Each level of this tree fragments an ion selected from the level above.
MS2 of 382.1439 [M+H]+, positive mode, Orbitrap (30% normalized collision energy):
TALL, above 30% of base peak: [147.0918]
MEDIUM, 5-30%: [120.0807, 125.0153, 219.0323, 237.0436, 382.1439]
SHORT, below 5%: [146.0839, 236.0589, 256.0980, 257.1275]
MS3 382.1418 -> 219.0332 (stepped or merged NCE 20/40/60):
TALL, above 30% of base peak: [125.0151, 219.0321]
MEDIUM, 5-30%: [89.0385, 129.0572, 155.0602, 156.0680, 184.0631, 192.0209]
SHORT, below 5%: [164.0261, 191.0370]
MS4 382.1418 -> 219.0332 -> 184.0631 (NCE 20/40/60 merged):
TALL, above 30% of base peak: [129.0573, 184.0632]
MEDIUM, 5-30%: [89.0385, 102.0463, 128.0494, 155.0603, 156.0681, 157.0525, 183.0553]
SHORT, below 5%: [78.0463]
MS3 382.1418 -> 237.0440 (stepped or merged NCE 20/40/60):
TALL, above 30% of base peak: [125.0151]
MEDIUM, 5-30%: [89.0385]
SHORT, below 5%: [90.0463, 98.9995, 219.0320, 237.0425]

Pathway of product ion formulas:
C20H21ClN5O+ -(C9H13N3)-> C11H8ClN2O+ -(Cl)-> C11H8N2O+
{"formula": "C20H20ClN5O", "smiles": "c1cn(Cc2ccc(Cl)cc2)nc1C(=O)NN=Cc1ccc(N(C)C)cc1", "name": "1-(4-chlorobenzyl)-N'-[4-(dimethylamino)benzylidene]-1H-pyrazole-3-carbohydrazide"}
